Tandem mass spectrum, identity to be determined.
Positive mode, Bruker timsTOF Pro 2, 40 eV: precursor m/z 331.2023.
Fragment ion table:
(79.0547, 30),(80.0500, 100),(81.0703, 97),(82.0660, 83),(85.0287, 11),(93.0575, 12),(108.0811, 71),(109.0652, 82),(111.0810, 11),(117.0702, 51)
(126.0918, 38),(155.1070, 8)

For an [M+H]+ ion, the uncharged species has mass 331.2023 - 1.0073 = 330.1950 Da.
Q: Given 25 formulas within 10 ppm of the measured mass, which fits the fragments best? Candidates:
C12H26N8OS 0.0 ppm, 83%
C19H26N2O3 +2.1 ppm, 86%
C13H27N6O2P +5.2 ppm, 86%
C12H23FN8O2 +6.7 ppm, 86%
C14H24F2N6O -8.9 ppm, 83%
Tie-break: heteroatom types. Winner C19H26N2O3 (+2.1 ppm, RDBE 8); runner-up C13H27N6O2P needs more element kinds.
Annotated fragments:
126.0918 C7H12NO+, loss of C12H15NO2
117.0702 C9H9+, loss of C10H18N2O3
109.0652 C7H9O+, loss of C12H18N2O2
108.0811 C7H10N+, loss of C12H17NO3
93.0575 C6H7N+, loss of C13H20NO3
82.0660 C5H8N+, loss of C14H19NO3
81.0703 C6H9+, loss of C13H18N2O3
80.0500 C5H6N+, loss of C14H21NO3
79.0547 C6H7+, loss of C13H20N2O3
Assign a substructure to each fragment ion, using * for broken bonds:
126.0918 *NC1CC(*)C12CCCO2
117.0702 *C1Cc2ccccc2C1
109.0652 *C1CC(*)C12CCCO2
79.0547 *c1ccccc1*
The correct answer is 1-(2,3-dihydro-1H-inden-2-yl)-3-{3-ethoxy-5-oxaspiro[3.4]octan-1-yl}urea, C19H26N2O3, SMILES CCOC1CC(NC(=O)NC2Cc3ccccc3C2)C12CCCO2.
